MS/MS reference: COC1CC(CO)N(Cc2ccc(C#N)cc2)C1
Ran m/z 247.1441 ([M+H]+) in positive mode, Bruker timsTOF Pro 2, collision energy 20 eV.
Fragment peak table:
strong (30-100%): [116.050 / 215.118 / 247.145]
medium (5-30%): [197.108 / 229.135]
weak (0-5%): [99.068 / 114.091 / 171.092]
Collision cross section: 159.9
